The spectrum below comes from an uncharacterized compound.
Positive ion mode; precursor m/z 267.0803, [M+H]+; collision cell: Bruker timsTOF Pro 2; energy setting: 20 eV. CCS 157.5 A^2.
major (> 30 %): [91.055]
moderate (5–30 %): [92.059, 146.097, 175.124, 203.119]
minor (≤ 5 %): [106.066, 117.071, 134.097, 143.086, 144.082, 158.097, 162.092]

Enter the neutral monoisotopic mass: 266.0725. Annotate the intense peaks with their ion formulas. 91.055 C7H7+. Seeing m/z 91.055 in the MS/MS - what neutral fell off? C5H8N2O3S. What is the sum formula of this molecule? C12H14N2O3S. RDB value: 7. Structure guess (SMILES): c1cccc(CS(=O)(=O)Nc2onc(C)c2C)c1.
